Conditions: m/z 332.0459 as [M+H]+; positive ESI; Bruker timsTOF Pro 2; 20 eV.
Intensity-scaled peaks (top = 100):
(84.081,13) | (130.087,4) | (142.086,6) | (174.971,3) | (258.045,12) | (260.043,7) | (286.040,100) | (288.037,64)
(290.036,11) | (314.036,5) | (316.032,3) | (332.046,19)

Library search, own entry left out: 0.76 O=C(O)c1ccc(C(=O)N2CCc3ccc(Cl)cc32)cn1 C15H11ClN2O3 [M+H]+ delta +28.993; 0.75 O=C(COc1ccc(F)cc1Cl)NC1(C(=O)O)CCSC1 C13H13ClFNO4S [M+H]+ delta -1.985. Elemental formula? C14H15Cl2NO4. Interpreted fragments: 286.040 C13H14Cl2NO2+; 258.045 C12H14Cl2NO+; 84.081 C5H10N+. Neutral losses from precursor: CH2O2 (formic acid (or H2O + CO)) to 286.040. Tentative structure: O=C(O)C1CCCCN1C(=O)COc1cc(Cl)cc(Cl)c1.
